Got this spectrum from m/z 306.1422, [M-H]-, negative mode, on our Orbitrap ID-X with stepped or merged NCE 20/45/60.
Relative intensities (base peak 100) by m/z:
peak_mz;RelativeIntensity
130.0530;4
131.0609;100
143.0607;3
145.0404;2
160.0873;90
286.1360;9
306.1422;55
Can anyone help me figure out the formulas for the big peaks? 286.1360 C16H17FN3O-; 160.0873 C9H10N3-; 131.0609 C8H7N2-; 130.0530 C8H6N2-
Losses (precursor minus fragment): FH (hydrogen fluoride) to 286.1360
Neutral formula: C16H19F2N3O
What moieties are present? amide, benzene ring, imidazole
Any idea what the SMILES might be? O=C(NCCc1nc2ccccc2[nH]1)C1CCCC(F)(F)C1
